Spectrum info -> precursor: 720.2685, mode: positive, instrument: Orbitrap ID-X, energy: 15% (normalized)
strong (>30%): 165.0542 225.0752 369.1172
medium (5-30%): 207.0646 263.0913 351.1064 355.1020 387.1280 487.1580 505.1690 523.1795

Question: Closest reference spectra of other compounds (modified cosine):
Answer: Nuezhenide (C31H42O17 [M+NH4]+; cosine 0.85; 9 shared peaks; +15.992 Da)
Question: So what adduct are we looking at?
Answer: [M+NH4]+
Question: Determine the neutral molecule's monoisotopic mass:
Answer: 702.2371
Question: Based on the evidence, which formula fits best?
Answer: C31H42O18
Question: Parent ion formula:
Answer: C31H46NO18+
Question: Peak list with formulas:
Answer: 523.1795 C25H31O12+, 505.1690 C25H29O11+, 387.1280 C17H23O10+, 369.1172 C17H21O9+, 263.0913 C14H15O5+, 225.0752 C11H13O5+, 207.0646 C11H11O4+, 165.0542 C9H9O3+
Question: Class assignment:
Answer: Lipids and lipid-like molecules > Saccharolipids
Question: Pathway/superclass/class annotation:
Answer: Terpenoids / Monoterpenoids
Question: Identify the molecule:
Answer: Neonuezhenide
Question: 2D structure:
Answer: C1(OC2OC(CO)C(O)C(O)C2O)OC=C(C(=O)OC)C(CC(=O)OCC2OC(OCCc3ccc(O)c(O)c3)C(O)C(O)C2O)C1=CC
Question: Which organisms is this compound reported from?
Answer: Ligustrum lucidum, Ligustrum japonicum
